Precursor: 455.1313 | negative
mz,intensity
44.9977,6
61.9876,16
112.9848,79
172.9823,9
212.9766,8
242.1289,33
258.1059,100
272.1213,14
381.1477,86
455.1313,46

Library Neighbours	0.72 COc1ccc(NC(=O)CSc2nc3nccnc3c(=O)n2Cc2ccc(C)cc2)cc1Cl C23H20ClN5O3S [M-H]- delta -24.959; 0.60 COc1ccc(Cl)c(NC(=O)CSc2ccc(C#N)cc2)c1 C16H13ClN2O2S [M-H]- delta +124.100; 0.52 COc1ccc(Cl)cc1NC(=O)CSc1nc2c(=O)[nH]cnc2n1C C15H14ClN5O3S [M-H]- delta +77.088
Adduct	[M-H]-
Formula	C23H25ClN4O2S
Precursor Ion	C23H24ClN4O2S-
Smiles	COc1ccc(NC(=O)CSC2=NC3(CCN(C)CC3)N=C2c2ccccc2)cc1Cl
Instrument	Orbitrap ID-X
Collision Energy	NCE 20
